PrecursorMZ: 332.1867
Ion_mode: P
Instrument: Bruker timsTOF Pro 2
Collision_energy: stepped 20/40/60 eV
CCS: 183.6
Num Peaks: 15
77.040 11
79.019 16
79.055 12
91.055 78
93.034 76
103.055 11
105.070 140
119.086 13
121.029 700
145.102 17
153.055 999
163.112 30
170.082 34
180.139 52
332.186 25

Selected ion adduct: [M+H]+
Molecular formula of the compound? C19H25NO4
functional_groups: ester; alcohol; methoxy; secondary amine; benzene ring; furan
Elucidated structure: COC(=O)c1cc(CNC(c2ccccc2)C(C)(C)CO)oc1C
Compound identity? methyl 5-{[(3-hydroxy-2,2-dimethyl-1-phenylpropyl)amino]methyl}-2-methylfuran-3-carboxylate
